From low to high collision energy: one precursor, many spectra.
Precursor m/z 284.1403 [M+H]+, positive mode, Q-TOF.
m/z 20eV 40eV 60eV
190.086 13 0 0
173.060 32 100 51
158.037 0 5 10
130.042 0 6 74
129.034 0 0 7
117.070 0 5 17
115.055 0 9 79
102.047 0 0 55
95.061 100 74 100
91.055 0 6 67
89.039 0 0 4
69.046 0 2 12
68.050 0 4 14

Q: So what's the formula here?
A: C16H17N3O2
Q: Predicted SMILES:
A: CCc1ccc2occ(C(=O)NC(C)c3cc[nH]n3)c2c1
